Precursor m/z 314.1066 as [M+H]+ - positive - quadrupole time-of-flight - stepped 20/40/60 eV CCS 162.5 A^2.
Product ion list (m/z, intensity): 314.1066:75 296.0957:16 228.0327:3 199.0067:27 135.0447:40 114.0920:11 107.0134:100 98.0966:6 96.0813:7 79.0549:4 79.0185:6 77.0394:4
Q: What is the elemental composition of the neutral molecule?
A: C14H19NO5S
Q: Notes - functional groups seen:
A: alcohol, sulfonamide, benzene ring, pyrrolidine
Q: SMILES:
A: CC1CN(S(=O)(=O)c2cccc3c2OCCO3)CC1CO
Q: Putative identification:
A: [(3S,4S)-1-(2,3-dihydro-1,4-benzodioxine-5-sulfonyl)-4-methylpyrrolidin-3-yl]methanol
